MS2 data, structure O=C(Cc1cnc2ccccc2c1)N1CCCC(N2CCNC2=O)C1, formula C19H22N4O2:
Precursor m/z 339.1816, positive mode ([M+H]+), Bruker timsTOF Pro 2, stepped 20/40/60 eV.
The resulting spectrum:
84.081 40
115.055 11
142.066 24
144.081 5
153.103 4
170.061 24
170.129 15
339.182 100
